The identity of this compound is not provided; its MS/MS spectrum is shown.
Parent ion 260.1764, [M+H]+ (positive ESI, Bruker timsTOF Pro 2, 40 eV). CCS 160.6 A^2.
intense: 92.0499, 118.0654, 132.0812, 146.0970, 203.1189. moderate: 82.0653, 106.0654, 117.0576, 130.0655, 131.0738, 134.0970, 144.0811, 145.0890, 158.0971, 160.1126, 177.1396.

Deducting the [M+H]+ adduct from the precursor gives 260.1764 - 1.0073 = 259.1691 Da.
Within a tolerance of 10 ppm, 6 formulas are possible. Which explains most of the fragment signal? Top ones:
C12H22FN3O2 -1.9 ppm, 2%
C15H21N3O +2.6 ppm, 100%
C13H26NO2P -3.8 ppm, 2%
C8H18FN9 +8.5 ppm, 81%
Evidence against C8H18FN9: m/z 203.1189 is matched only by C12H15N2O+ from C15H21N3O.
Formula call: C15H21N3O | +2.6 ppm | RDBE 7
Top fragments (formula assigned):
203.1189 C12H15N2O+, loss of C3H7N
160.1126 C11H14N+, loss of C4H8N2O
146.0970 C10H12N+, loss of C5H10N2O
134.0970 C9H12N+, loss of C6H10N2O
132.0812 C9H10N+, loss of C6H12N2O
131.0738 C9H9N+, loss of C6H13N2O
130.0655 C9H8N+, loss of C6H14N2O
118.0654 C8H8N+, loss of C7H14N2O
92.0499 C6H6N+, loss of C9H16N2O
Rough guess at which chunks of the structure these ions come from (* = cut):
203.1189 *C(=O)N1CCC(Cc2cccnc2)CC1
160.1126 *CCC(CC*)Cc1cccnc1
92.0499 *Cc1cccnc1
The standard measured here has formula C15H21N3O and structure C=CCNC(=O)N1CCC(Cc2cccnc2)CC1.
